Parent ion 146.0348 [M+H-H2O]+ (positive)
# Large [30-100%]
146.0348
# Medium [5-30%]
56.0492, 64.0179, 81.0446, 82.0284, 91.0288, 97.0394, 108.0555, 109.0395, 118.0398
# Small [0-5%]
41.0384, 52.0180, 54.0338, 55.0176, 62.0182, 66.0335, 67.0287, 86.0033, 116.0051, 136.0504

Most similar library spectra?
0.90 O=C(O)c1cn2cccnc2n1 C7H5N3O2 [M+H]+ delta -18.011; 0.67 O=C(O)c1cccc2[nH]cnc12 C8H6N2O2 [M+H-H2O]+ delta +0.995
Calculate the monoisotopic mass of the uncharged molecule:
163.0382
Assigned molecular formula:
C7H5N3O2
Groups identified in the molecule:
carboxylic acid; pyrazole; pyrimidine
Best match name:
Pyrazolo[1,5-a]pyrimidine-3-carboxylic acid
Structure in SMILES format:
O=C(O)c1cnn2cccnc12
Which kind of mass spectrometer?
Orbitrap ID-X, MSn scans merged into one pseudo-MS2
Collision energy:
stepped or merged NCE 20/40/45/60
